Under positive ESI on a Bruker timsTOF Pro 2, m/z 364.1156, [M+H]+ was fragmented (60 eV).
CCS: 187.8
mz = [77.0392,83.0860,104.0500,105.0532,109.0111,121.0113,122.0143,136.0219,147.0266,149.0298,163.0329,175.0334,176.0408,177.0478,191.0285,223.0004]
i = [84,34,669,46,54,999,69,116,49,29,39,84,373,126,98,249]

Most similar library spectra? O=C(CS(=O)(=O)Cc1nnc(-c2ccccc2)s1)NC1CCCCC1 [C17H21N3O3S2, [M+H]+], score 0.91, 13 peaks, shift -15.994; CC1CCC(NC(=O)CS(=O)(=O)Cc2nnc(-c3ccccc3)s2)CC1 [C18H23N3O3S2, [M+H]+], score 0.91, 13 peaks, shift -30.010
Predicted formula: C17H21N3O2S2
Annotated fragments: 223.0004 C9H7N2OS2+, 176.0408 C9H8N2S+, 175.0334 C9H7N2S+, 163.0329 C8H7N2S+, 77.0392 C6H5+
Which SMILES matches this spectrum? O=C(CS(=O)Cc1nnc(-c2ccccc2)s1)NC1CCCCC1
